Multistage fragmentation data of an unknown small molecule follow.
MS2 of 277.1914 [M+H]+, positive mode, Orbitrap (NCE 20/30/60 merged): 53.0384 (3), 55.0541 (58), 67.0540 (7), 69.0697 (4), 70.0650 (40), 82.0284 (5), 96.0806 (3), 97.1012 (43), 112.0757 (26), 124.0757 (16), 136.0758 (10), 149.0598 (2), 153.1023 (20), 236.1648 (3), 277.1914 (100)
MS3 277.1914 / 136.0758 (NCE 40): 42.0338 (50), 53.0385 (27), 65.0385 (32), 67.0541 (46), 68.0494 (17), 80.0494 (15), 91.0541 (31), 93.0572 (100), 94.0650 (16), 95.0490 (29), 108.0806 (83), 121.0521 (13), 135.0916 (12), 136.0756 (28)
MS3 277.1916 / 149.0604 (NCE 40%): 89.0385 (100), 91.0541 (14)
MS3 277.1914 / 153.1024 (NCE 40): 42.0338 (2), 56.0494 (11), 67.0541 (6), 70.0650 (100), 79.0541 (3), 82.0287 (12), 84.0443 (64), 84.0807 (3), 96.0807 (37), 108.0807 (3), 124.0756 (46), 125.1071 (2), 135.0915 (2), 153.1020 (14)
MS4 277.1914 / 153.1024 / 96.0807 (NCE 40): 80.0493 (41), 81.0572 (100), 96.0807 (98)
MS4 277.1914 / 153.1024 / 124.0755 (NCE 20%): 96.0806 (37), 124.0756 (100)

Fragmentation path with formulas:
C16H25N2O2+, minus C8H15NO gives C8H10NO+
C16H25N2O2+, minus C8H12O gives C8H13N2O+, minus C2H3NO gives C6H10N+
C16H25N2O2+, minus C8H12O gives C8H13N2O+, minus CH3N gives C7H10NO+
FORMULA: C16H24N2O2
SMILES: c1(C)cc(C2CCCN2C(=O)C2CCCCCC2)on1
